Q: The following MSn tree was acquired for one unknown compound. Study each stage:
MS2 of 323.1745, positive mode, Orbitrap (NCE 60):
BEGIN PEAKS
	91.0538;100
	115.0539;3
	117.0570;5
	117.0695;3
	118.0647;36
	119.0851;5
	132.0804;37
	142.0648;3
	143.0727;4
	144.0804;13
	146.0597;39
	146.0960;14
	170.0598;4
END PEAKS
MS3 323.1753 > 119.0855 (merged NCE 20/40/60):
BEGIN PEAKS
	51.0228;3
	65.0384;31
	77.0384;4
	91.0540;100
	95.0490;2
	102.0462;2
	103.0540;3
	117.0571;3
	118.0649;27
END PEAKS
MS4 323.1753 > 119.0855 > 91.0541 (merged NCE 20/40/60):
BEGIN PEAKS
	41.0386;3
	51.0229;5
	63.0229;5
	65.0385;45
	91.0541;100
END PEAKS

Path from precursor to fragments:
C20H23N2O2+ -(C11H12N2O2)-> C9H11+ -(C2H4)-> C7H7+
{"adduct": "[M+H]+", "formula": "C20H22N2O2", "name": "N-(2-phenylpropyl)tryptophan", "smiles": "CC(CNC(Cc1c[nH]c2ccccc12)C(=O)O)c1ccccc1"}
